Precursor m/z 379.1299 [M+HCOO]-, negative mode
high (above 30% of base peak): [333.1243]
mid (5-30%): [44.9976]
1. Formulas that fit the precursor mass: C20H18N2O3 (-0.1 ppm), C15H19ClN6O (+2.4 ppm), C10H24F2N4O2S2 (+2.5 ppm), C14H19N6O2P (+3.0 ppm), C11H24ClFN2O6 (+3.0 ppm); 30 CHNOPSFCl formulas within 5 ppm
2. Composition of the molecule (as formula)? C20H18N2O3
3. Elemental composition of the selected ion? C21H19N2O5-
4. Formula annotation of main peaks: 333.1243 C20H17N2O3-
5. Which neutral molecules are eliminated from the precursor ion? CH2O2 (formic acid from the adduct) to 333.1243
6. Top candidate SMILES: c1cc(CC)ccc1C(=O)Nc1cccc(NC(=O)c2ccco2)c1
7. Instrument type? Orbitrap ID-X
8. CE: NCE 15
